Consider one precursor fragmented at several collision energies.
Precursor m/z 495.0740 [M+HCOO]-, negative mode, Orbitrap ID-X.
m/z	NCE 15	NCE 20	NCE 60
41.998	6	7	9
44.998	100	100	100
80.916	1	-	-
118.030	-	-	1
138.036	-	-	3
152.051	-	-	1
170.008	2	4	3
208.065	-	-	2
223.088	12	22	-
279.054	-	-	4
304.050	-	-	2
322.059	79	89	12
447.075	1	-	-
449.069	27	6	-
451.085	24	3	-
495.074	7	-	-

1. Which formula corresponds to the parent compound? C20H14F4N4O2S
2. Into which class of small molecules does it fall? Azolidines / Imidazolidines
3. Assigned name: N-desmethyl enzalutamide
4. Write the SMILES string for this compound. CC1(C)C(=O)N(c2ccc(C#N)c(C(F)(F)F)c2)C(=S)N1c1ccc(C(N)=O)c(F)c1
